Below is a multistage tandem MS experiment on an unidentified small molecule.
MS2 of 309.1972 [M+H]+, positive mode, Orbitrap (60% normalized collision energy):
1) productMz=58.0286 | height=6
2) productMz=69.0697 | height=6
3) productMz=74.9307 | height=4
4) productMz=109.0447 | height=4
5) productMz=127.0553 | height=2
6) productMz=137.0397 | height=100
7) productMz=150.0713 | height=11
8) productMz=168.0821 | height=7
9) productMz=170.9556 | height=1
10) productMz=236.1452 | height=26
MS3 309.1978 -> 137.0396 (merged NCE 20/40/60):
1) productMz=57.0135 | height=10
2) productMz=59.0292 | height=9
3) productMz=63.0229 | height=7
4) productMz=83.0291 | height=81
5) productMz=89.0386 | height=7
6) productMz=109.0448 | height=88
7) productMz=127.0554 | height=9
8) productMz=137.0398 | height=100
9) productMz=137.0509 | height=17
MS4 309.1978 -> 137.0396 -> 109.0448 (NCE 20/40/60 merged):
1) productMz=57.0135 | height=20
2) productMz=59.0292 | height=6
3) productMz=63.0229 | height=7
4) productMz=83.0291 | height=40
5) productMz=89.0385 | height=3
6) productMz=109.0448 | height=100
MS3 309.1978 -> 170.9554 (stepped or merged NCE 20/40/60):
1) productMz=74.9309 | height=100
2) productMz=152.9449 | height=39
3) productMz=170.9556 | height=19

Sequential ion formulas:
C17H26FN2O2+ -(C9H20N2O)-> C8H6FO+ -(CO)-> C7H6F+
formula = C17H25FN2O2
class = Toluenes
smiles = OC1CN(CC(C(C)C)N(C)C(=O)c2ccc(F)c(C)c2)C1
name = CCR2 antagonist 3
